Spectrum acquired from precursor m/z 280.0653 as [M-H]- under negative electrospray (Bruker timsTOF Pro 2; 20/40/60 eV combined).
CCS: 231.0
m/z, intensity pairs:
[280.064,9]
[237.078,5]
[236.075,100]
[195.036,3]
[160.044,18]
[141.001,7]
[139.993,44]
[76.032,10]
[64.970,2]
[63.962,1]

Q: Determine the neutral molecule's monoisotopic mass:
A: 281.0722
Q: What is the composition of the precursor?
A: C13H14NO4S-
Q: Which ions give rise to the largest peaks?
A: 236.075 C12H14NO2S-, 160.044 C6H10NO2S-, 141.001 C6H5O2S-, 139.993 C6H4O2S-, 76.032 C6H4-
Q: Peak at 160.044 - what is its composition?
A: C6H10NO2S-
Q: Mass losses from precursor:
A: CO2 (carbon dioxide) to 236.075
Q: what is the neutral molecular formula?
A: C13H15NO4S
Q: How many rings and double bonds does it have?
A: 7
Q: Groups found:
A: carboxylic acid; sulfonamide; benzene ring
Q: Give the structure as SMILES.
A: C=CCN(CC=C)S(=O)(=O)c1ccc(C(=O)O)cc1
